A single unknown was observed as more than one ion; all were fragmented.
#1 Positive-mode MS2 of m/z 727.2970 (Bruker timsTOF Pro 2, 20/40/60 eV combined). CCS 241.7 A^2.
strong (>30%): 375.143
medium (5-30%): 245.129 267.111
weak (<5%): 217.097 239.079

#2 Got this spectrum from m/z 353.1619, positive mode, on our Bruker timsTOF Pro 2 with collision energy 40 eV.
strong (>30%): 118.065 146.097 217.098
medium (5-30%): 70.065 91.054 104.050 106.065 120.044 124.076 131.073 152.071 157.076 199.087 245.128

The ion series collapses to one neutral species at 352.1539 from 727.2970 as [2M+Na]+; 352.1546 from 353.1619 as [M+H]+.
- What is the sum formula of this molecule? C19H20N4O3
- Fragment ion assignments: from the [M+H]+ precursor, 157.076 C10H9N2+, 146.097 C10H12N+, 124.076 C7H10NO+, 118.065 C8H8N+, 104.050 C7H6N+
- Enter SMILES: O=C(CCc1nc(-c2ccco2)no1)N1CCC(Nc2ccccc2)C1
